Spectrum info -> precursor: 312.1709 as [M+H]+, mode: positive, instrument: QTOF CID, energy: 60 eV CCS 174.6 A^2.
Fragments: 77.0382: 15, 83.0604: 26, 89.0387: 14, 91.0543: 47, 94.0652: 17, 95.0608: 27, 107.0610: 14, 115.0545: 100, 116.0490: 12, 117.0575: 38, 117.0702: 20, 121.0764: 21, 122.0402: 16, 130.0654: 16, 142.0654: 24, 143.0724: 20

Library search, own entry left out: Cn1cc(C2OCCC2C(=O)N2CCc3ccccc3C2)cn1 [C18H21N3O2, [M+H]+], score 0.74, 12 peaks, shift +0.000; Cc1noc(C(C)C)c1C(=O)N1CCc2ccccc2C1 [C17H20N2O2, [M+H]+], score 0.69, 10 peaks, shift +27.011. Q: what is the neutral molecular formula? C18H21N3O2. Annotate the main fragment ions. 117.0575 C8H7N+, 115.0545 C9H7+, 91.0543 C7H7+. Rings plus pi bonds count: 10. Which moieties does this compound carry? amide; benzene ring; pyrazole. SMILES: Cn1nccc1C1OCCC1C(=O)NCC1Cc2ccccc21.
